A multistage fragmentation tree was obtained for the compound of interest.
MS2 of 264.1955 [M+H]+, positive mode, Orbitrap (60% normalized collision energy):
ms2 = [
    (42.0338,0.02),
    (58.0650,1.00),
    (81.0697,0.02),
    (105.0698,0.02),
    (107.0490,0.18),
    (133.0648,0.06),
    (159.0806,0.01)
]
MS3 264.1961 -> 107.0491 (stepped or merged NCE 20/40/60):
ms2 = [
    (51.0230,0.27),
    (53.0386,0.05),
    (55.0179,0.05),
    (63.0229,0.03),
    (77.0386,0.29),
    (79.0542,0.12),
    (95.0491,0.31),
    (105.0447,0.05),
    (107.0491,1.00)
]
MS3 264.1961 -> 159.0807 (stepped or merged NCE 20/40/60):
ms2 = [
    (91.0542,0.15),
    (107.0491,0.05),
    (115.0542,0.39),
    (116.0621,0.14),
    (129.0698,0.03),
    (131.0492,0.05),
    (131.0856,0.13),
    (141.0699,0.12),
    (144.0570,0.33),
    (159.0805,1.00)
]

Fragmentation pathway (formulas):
C16H26NO2+ -(C9H19NO)-> C7H7O+
C16H26NO2+ -(C5H15NO)-> C11H11O+
What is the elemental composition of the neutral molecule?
C16H25NO2
Library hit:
Desvenlafaxine
Give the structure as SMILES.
CN(C)CC(c1ccc(O)cc1)C1(O)CCCCC1
